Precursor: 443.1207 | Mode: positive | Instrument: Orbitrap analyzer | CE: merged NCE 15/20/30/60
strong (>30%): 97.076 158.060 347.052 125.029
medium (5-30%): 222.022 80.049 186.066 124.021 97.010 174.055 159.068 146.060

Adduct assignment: [M+H]+. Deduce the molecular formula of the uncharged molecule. C21H22N4O3S2. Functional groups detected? sulfonamide; benzene ring; thiophene; pyrazole. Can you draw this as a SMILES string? Cc1cc(C)n(C(CNS(=O)(=O)c2ccc(-c3coc(C)n3)cc2)c2cccs2)n1.
